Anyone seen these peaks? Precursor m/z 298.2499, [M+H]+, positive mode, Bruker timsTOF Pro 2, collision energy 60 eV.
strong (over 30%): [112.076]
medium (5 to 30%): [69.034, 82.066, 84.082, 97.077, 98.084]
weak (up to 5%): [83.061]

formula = C16H31N3O2
smiles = N1(CCN2CCCC2=O)CCN(CC(O)C(C)(C)C)CC1
